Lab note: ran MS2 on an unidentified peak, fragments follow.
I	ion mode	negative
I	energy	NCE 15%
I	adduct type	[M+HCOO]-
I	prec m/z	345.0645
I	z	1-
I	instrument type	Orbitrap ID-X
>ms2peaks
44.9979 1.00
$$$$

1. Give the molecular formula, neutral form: C16H13ClN2O2
2. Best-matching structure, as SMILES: c1cc(Cl)ccc1-c1cc(N2CCCC2)c(C#N)c(=O)o1
